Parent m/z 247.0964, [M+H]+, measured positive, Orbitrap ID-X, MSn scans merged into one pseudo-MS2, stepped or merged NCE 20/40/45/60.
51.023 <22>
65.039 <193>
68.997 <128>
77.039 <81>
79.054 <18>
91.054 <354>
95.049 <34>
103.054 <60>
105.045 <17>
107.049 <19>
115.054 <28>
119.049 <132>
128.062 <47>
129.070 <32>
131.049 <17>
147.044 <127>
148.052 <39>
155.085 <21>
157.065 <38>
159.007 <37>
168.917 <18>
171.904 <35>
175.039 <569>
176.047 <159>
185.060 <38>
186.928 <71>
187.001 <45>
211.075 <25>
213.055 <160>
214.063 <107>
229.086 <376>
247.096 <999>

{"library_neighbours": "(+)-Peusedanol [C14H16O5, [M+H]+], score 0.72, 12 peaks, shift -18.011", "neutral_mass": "246.0892", "formula": "C14H14O4", "precursor_ion": "C14H15O4+", "class": "Furanocoumarins", "groups": "alcohol; benzene ring", "smiles": "OC(C)(C)C1Cc2cc3ccc(=O)oc3cc2O1", "name": "Nodakenetin", "reported_from": "Angelica gigas, Angelica decursiva, Angelica dahurica, among others"}
